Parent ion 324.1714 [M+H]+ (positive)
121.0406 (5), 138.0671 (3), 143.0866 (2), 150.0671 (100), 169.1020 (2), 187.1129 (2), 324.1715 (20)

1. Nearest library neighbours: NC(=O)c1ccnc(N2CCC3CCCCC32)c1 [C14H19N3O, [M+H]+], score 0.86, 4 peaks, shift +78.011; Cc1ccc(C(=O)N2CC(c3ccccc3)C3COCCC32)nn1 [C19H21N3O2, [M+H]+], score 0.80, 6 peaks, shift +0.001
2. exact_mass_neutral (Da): 323.1634
3. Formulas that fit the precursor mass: C19H21N3O2 (+2.3 ppm), C9H22FN9OS (-3.3 ppm), C18H26ClNO2 (-3.4 ppm), C12H26N3O5P (+9.6 ppm); 28 CHNOPSFCl formulas within 10 ppm
4. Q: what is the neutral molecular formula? C19H21N3O2
5. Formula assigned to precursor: C19H22N3O2+
6. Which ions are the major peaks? 150.0671 C7H8N3O+, 138.0671 C6H8N3O+, 121.0406 C6H5N2O+
7. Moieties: amide; benzene ring
8. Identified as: 2-(6-methylpyridazine-3-carbonyl)-1-phenyl-7-oxa-2-azaspiro[3.5]nonane
9. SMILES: Cc1ccc(C(=O)N2CC3(CCOCC3)C2c2ccccc2)nn1
10. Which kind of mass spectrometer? Bruker timsTOF Pro 2
11. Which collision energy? 20 eV
12. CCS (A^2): 178.3
